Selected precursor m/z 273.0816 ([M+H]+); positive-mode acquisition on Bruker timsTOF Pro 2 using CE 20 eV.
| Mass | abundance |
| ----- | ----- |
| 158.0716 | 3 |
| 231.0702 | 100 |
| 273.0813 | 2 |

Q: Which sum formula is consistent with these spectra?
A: C13H12N4OS
Q: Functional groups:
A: amide; nitrile; thioether; benzene ring; pyrazole
Q: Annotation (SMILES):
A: CSc1nn(-c2ccccc2)c(NC(C)=O)c1C#N
